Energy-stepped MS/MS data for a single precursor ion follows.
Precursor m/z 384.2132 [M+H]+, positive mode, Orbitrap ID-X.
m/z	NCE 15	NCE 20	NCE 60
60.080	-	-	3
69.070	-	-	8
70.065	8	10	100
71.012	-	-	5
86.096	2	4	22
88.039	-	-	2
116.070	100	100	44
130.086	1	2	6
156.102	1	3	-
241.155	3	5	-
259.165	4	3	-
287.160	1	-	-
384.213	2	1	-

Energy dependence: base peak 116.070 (C5H10NO2+) at low CE -> 70.065 (C4H8N+) at high CE.
Formula: C18H29N3O6
Smiles: CCCNC(=O)C1OC1C(=O)NC(C(=O)N1CCCC1C(=O)O)C(C)CC
